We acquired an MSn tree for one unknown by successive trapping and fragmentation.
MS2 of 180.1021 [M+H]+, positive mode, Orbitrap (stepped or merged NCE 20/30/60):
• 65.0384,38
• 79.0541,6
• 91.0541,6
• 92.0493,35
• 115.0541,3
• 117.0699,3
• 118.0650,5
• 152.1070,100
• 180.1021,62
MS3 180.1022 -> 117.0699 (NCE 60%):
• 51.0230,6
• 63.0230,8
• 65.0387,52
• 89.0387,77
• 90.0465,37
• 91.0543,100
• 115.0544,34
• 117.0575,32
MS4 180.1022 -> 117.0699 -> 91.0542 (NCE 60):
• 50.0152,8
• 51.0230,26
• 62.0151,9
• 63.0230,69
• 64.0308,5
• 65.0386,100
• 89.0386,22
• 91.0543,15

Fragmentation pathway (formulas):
C10H14NO2+ -(CH5NO2)-> C9H9+ -(C2H2)-> C7H7+
{"formula": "C10H13NO2", "smiles": "CCCCc1ccc(C(=O)O)nc1", "name": "fusaric acid"}
